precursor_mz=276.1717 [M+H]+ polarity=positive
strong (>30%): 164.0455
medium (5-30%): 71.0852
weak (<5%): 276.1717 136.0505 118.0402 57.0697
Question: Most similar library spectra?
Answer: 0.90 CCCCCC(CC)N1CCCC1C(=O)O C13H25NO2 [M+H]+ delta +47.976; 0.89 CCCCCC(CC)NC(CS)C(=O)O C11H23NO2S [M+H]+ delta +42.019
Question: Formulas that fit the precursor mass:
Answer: C12H22FN3O3 (-0.3 ppm), C8H21N9S (+1.3 ppm), C15H21N3O2 (+3.8 ppm); 5 CHNOPSFCl formulas within 5 ppm
Question: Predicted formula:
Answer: C15H21N3O2
Question: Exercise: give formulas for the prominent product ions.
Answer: 164.0455 C7H6N3O2+, 71.0852 C5H11+, 57.0697 C4H9+
Question: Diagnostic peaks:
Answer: 57.0697 = butyl cation
Question: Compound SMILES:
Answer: CCCCC(CC)COC(=O)c1ncnc2[nH]ccc12
Question: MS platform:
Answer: Orbitrap ID-X
Question: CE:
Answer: NCE 20%
